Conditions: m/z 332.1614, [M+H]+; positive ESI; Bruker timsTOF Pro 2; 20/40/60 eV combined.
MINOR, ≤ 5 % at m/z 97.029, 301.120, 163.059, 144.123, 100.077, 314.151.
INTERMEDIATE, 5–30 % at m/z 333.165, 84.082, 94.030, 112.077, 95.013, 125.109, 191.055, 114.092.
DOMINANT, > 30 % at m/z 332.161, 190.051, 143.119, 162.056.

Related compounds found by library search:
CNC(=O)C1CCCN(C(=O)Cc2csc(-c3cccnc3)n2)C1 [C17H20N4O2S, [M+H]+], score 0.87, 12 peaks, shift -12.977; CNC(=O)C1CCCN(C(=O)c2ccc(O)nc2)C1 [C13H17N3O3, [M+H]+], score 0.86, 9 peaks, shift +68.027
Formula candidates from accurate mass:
C17H21N3O4 (+2.8 ppm), C15H18FN7O (-4.7 ppm), C12H27FNO6P (-5.7 ppm), C12H21F4N3O3 (+6.7 ppm), C16H24F2NO2P (+8.6 ppm); 44 CHNOPSFCl formulas within 10 ppm
State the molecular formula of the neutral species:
C17H21N3O4
Fragmentation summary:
190.051 C10H8NO3+; 162.056 C9H8NO2+; 143.119 C7H15N2O+
Do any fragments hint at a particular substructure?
84.082 = tetrahydropyridinium (piperidine type)
SMILES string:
CNC(=O)C1CCCN(C(=O)Cc2nc(-c3ccco3)oc2C)C1
